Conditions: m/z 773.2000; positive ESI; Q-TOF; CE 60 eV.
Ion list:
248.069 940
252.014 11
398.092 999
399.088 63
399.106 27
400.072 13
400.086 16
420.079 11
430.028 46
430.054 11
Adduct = [2M+Na]+
Formula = C21H17N3O2S
Precursor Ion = C42H34N6NaO4S2+
